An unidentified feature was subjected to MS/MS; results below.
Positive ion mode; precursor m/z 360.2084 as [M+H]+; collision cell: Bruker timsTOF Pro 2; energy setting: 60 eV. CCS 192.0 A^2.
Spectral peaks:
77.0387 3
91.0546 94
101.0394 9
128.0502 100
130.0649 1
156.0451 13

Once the [M+H]+ adduct is accounted for, M = 360.2084 - 1.0073 = 359.2011 Da.
Mass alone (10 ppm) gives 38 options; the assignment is C23H25N3O, error +3.8 ppm, RDBE 13.
Taking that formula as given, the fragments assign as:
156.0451 C10H6NO+, loss of C13H20N2
128.0502 C9H6N+, loss of C14H20N2O
101.0394 C8H5+, loss of C15H21N3O
91.0546 C7H7+, loss of C16H19N3O; benzyl/tropylium
Product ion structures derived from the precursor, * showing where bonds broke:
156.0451 *C(=O)c1cncc2ccccc12
128.0502 *c1cncc2ccccc12
91.0546 *Cc1ccccc1
Output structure CCC1CN(C(=O)c2cncc3ccccc23)CCN1Cc1ccccc1, formula C23H25N3O.
